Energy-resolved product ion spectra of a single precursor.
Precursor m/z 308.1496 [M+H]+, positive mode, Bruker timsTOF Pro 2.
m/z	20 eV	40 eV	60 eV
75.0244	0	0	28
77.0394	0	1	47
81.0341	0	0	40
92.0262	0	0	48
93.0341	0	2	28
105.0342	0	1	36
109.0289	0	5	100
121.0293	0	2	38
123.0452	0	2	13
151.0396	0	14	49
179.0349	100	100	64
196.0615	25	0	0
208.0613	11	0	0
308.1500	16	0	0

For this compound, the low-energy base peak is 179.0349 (C9H7O4+) and the high-energy base peak is 109.0289 (C6H5O2+).
Assigned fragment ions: 208.0613 C10H10NO4+, 196.0615 C9H10NO4+, 179.0349 C9H7O4+, 151.0396 C8H7O3+, 123.0452 C7H7O2+, 121.0293 C7H5O2+, 109.0289 C6H5O2+, 105.0342 C7H5O+
Molecular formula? C16H21NO5
Which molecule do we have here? 2-(3-{[(2,2-dimethyloxolan-3-yl)methyl]carbamoyl}phenoxy)acetic acid
Resolved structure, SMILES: O=C(O)COc1cccc(C(=O)NCC2CCOC2(C)C)c1
